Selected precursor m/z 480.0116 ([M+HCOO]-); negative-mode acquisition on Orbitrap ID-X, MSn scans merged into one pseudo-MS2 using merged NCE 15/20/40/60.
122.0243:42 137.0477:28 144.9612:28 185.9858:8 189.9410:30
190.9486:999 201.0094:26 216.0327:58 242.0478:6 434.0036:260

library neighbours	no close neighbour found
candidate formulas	C16H5N9O5S (-0.1 ppm), C17H19Cl2NO4S2 (+0.3 ppm), C10H16Cl2FN7O3S2 (+3.9 ppm), C15H10ClN7O5S (-4.3 ppm), C17H13ClF3NO5S (-4.8 ppm); 155 CHNOPSFCl formulas within 5 ppm
formula	C17H19Cl2NO4S2
smiles	COc1ccc(S(=O)(=O)NCCSCc2ccc(Cl)cc2Cl)cc1OC
